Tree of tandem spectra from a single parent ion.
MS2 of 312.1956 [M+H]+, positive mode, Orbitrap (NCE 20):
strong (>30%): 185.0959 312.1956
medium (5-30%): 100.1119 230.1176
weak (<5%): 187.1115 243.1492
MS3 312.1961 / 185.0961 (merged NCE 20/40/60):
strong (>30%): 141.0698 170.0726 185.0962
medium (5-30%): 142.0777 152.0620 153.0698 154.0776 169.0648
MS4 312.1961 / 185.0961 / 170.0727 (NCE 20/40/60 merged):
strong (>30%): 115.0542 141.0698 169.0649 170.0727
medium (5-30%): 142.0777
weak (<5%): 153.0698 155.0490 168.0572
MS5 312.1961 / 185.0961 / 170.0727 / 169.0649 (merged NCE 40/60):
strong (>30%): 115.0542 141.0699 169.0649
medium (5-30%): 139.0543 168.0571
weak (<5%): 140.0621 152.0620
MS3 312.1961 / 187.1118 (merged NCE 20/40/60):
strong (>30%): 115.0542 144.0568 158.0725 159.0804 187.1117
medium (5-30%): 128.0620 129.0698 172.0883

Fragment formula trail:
C20H26NO2+, minus C7H13NO gives C13H13O+, minus CH3 gives C12H10O+, minus H gives C12H9O+
C20H26NO2+, minus C7H11NO gives C13H15O+
Which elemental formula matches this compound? C20H25NO2. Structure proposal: COc1ccc2cc(C(C)C(=O)NC3CCCCC3)ccc2c1. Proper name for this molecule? N-cyclohexyl-2-(6-methoxy-2-naphthyl)propanamide.
